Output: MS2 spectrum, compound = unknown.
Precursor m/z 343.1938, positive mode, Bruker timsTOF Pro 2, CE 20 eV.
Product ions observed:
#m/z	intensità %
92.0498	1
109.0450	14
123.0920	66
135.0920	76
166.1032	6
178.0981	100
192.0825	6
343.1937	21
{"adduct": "[M+H]+", "formula": "C19H23FN4O", "smiles": "CN(C)c1ncccc1CNC(=O)N(Cc1ccccc1F)C1CC1"}
